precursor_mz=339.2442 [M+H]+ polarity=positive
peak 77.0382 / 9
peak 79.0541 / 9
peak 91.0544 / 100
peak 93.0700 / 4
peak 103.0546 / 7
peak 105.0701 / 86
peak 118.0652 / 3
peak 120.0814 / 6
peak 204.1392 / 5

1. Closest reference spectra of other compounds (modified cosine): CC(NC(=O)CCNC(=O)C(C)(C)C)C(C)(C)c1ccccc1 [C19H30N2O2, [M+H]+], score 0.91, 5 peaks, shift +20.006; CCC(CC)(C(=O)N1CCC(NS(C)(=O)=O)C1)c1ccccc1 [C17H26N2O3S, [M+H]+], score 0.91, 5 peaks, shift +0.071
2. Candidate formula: C22H30N2O
3. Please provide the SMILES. CCC(NCc1ccccc1CN1CCC(O)CC1)c1ccccc1
4. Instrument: Bruker timsTOF Pro 2
5. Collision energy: 60 eV
6. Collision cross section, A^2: 179.9
